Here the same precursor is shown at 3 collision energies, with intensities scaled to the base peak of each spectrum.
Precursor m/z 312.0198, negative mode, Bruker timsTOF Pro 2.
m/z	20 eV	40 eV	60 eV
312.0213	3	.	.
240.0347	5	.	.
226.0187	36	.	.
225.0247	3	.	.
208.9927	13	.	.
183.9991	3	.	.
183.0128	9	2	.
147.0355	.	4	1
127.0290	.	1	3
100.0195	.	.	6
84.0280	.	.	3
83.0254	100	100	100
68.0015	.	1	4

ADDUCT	[M-H]-
FORMULA	C12H9ClFN3O4
SMILES	Cc1nc(C(NC(=O)C(=O)O)c2ccc(Cl)c(F)c2)no1
